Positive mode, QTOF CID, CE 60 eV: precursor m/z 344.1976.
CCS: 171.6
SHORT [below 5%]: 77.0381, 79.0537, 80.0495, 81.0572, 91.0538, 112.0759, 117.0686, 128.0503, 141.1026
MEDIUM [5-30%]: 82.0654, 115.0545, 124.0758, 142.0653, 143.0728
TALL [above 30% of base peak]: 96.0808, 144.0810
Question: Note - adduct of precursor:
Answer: [M+H]+
Question: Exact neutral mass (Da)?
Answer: 343.1896
Question: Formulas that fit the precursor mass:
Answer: C19H25N3O3 (+2.1 ppm), C9H26FN9O2S (-3.2 ppm), C13H27F2N3O5 (-4.5 ppm), C24H25NO (-9.6 ppm); 40 CHNOPSFCl formulas within 10 ppm
Question: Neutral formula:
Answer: C19H25N3O3
Question: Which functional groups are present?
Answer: amide; alcohol; benzene ring; indole; piperidine
Question: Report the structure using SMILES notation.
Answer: Cc1cccc2c(CCC(=O)N3CCCC(O)(CC(N)=O)C3)c[nH]c12
